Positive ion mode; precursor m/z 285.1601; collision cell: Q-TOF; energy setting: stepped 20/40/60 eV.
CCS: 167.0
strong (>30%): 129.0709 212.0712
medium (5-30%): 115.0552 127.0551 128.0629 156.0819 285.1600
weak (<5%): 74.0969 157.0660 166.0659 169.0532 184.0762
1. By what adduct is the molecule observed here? [M+H]+
2. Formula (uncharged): C17H20N2O2
3. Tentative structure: CCN(CC)C(=O)c1cc(-c2ccccc2)c(C)[nH]c1=O
4. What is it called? N,N-diethyl-6-methyl-2-oxo-5-phenyl-1,2-dihydropyridine-3-carboxamide
